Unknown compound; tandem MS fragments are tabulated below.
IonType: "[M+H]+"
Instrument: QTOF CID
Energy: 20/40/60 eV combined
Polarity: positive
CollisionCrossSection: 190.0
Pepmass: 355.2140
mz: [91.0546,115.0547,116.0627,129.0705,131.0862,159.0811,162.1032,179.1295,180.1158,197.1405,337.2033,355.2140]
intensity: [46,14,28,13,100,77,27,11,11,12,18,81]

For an [M+H]+ ion, the uncharged species has mass 355.2140 - 1.0073 = 354.2067 Da.
Only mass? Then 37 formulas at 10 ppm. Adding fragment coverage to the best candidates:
C17H27FN4O3 0.0 ppm, 100%
C20H26N4O2 +3.2 ppm, 100%
C15H27ClN8 +5.7 ppm, 89%
C17H30N4O2S -6.3 ppm, 95%
C13H23FN10O +7.6 ppm, 97%
Rather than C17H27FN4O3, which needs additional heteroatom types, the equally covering C20H26N4O2 is selected (+3.2 ppm, RDBE 10).
Identify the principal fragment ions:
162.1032 C9H12N3+, loss of C11H15NO2
159.0811 C11H11O+, loss of C9H16N4O
131.0862 C10H11+, loss of C10H16N4O2
116.0627 C9H8+, loss of C11H19N4O2
91.0546 C7H7+, loss of C13H20N4O2; benzyl/tropylium
Fragment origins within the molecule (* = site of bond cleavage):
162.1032 *CC1CC(c2nncn2C)CC1*
159.0811 *C(=O)c1cc(C)ccc1C1CC1
131.0862 *c1cc(C)ccc1C1CC1
116.0627 *c1ccc(C2CC2)c(*)c1
Here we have 2-cyclopropyl-N-{[(1R,2R,4S)-2-hydroxy-4-(4-methyl-4H-1,2,4-triazol-3-yl)cyclopentyl]methyl}-5-methylbenzamide, C20H26N4O2, whose SMILES is Cc1ccc(C2CC2)c(C(=O)NCC2CC(c3nncn3C)CC2O)c1.
